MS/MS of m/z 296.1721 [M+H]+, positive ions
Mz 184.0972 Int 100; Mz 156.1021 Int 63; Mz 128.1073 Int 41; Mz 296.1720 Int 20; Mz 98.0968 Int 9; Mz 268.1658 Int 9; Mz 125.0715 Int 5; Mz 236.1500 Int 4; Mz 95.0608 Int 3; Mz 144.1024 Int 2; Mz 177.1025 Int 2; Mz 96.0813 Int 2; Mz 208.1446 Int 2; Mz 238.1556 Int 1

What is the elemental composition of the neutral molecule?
C13H21N5O3
Detected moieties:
amide; lactam; methoxy
Structure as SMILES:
n1cc(CNC(=O)CN2CCCCC(OC)C2=O)n(C)n1
MS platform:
Bruker timsTOF Pro 2
Energy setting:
20 eV
Collision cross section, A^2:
167.2
